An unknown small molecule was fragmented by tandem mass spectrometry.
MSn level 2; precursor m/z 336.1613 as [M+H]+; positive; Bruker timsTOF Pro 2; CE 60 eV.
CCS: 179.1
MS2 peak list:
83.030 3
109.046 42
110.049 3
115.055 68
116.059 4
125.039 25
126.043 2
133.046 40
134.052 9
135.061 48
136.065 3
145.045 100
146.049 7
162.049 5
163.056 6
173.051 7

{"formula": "C18H22FNO4", "groups": "carboxylic acid, amide, benzene ring, aryl fluoride", "smiles": "O=C(O)CCN(C(=O)C1CC1c1cccc(F)c1)C1CCOCC1", "name": "3-{1-[2-(3-fluorophenyl)cyclopropyl]-N-(oxan-4-yl)formamido}propanoic acid"}
